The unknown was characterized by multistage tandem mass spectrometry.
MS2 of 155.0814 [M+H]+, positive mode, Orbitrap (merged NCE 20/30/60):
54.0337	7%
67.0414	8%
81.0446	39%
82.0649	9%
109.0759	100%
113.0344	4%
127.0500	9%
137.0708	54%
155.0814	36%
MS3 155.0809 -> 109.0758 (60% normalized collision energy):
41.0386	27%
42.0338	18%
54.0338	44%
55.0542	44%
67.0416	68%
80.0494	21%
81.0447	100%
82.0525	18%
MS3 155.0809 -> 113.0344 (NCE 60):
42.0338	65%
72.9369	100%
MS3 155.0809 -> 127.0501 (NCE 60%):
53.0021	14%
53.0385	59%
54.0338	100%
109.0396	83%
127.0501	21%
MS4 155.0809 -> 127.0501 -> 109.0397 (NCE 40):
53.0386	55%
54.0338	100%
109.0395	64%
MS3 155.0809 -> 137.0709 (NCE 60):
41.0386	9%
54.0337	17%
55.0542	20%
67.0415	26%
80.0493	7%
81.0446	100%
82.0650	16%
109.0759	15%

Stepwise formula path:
C7H11N2O2+ -(CH2O2)-> C6H9N2+
C7H11N2O2+ -(C3H6)-> C4H5N2O2+
C7H11N2O2+ -(C2H4)-> C5H7N2O2+ -(H2O)-> C5H5N2O+
C7H11N2O2+ -(H2O)-> C7H9N2O+
1. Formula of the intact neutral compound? C7H10N2O2
2. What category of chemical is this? Azoles
3. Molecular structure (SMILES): CC(Cc1cnc[nH]1)C(=O)O
